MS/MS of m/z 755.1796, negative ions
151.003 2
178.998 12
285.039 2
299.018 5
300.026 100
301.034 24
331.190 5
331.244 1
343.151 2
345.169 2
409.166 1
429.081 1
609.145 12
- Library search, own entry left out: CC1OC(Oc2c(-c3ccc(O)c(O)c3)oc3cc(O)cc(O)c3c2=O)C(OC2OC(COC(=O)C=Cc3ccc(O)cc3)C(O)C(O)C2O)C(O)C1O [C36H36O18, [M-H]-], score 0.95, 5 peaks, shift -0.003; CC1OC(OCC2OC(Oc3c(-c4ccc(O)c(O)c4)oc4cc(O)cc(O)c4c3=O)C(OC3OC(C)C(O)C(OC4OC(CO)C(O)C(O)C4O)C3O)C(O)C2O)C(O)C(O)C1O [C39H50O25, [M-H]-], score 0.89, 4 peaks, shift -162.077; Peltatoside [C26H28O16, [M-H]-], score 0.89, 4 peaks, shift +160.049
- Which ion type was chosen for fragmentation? [M-H]-
- Proposed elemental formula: C36H36O18
- Identify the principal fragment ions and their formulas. 609.145 C27H29O16-; 301.034 C15H9O7-; 300.026 C15H8O7-; 299.018 C15H7O7-
- Name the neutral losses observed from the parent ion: C9H6O2 (a coumaroyl unit) to 609.145
- Enter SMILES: CC1OC(OCC2OC(Oc3c(-c4ccc(O)c(O)c4)oc4cc(O)cc(O)c4c3=O)C(O)C(O)C2OC(=O)C=Cc2ccc(O)cc2)C(O)C(O)C1O
- Annotated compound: Variabiloside E
- Exam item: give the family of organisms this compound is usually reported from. Rubiaceae
- Which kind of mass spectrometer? Orbitrap ID-X
- Which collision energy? NCE 30%
